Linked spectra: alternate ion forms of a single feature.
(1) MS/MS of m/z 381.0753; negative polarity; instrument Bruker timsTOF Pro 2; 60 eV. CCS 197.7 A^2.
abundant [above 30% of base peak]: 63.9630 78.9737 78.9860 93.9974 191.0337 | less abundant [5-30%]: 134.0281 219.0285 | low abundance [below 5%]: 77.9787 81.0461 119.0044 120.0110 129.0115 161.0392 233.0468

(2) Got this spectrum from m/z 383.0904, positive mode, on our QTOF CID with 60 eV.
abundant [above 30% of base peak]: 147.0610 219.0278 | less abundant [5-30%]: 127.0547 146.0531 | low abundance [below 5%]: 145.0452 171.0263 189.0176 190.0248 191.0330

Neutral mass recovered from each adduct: 382.0826 from 381.0753 as [M-H]-; 382.0831 from 383.0904 as [M+H]+.
1. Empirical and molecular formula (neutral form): C17H19FN2O3S2
2. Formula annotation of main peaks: from the [M+H]+ precursor, 219.0278 C12H8FOS+; 191.0330 C11H8FS+
3. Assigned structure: Cc1cc(C(=O)N2CCC(NS(C)(=O)=O)C2)sc1-c1ccc(F)cc1
